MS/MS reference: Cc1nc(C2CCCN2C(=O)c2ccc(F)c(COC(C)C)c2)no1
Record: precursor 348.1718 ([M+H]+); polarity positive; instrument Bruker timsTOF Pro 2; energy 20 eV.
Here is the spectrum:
strong (>30%): 195.083 [C11H12FO2+] 219.057
medium (5-30%): 137.041 [C8H6FO+] 177.047 246.104 [C13H13FN3O+] 288.115 [C15H15FN3O2+] 348.172 [C18H23FN3O3+]
weak (<5%): 204.082 [C12H11FNO+] 264.140 [C15H19FNO2+]
